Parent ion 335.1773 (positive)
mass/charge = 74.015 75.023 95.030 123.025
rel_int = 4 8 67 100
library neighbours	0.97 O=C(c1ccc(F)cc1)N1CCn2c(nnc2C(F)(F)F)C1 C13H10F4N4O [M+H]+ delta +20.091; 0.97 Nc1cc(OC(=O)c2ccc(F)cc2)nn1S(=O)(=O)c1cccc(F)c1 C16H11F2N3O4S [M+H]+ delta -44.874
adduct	[M+H]+
neutral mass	334.1693
candidate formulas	C18H23FN2O3 (+2.3 ppm), C17H28ClFO3 (-3.2 ppm), C18H26ClF3 (+7.5 ppm), C13H21F3N6O (-8.6 ppm), C17H31ClO2S (-9.9 ppm); 40 CHNOPSFCl formulas within 10 ppm
formula	C18H23FN2O3
precursor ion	C18H24FN2O3+
fragments	123.025 C7H4FO+; 95.030 C6H4F+; 75.023 C6H3+; 74.015 C6H2+
groups	amide; benzene ring; piperidine; aryl fluoride
smiles	CC1(NC(=O)C2CCCN(C(=O)c3ccc(F)cc3)C2)CCOC1
name	1-(4-fluorobenzoyl)-N-(3-methyloxolan-3-yl)piperidine-3-carboxamide
instrument	Bruker timsTOF Pro 2
collision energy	60 eV
ccs	178.0
